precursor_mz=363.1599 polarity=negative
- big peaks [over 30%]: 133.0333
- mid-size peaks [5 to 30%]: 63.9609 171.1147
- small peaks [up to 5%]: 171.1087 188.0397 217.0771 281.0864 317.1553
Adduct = [M+HCOO]-
Candidate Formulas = C14H26N2O4S (+1.2 ppm), C13H24FN4O2P (-1.2 ppm), C14H24ClFN4O (-1.8 ppm), C15H22N6S (-3.0 ppm), C16H28Cl2N2 (-4.0 ppm); 31 CHNOPSFCl formulas within 10 ppm
Formula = C14H26N2O4S
Fragments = 171.1147 C8H15N2O2-, 133.0333 C5H9O2S-, 63.9609 O2S-
Smiles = O=C(NCC1CCCCS1(=O)=O)N1CCCCC1CCO
Instrument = Bruker timsTOF Pro 2
Collision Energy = 40 eV
Ccs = 193.6
